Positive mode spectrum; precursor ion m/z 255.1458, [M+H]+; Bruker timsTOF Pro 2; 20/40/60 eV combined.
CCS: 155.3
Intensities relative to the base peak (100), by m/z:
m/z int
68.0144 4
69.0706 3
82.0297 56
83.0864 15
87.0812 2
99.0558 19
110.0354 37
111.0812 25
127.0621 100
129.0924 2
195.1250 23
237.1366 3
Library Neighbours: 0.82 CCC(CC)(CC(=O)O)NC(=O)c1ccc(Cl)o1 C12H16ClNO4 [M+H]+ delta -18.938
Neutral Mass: 254.1379
Formula: C11H18N4O3
Precursor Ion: C11H19N4O3+
Fragments: 237.1366 C11H17N4O2+; 195.1250 C9H15N4O+; 127.0621 C4H7N4O+; 111.0812 C7H11O+; 110.0354 C4H4N3O+; 83.0864 C6H11+; 69.0706 C5H9+
Smiles: CCC(CC)(CC(=O)O)NC(=O)c1cn(C)nn1
